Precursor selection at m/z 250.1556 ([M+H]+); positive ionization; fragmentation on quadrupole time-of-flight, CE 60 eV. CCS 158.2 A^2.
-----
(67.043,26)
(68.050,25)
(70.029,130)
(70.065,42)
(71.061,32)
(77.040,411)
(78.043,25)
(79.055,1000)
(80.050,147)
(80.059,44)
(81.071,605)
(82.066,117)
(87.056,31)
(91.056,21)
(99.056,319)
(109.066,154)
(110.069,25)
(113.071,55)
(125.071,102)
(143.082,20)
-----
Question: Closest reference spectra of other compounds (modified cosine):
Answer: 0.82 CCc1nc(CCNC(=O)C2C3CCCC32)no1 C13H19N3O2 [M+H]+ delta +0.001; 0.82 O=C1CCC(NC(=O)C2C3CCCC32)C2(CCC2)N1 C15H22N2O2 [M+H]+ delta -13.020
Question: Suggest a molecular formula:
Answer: C13H19N3O2
Question: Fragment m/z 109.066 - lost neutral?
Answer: C6H11N3O
Question: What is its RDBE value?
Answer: 6
Question: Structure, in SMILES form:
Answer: O=C(C1C2CCCC21)N1CC(N2CCNC2=O)C1
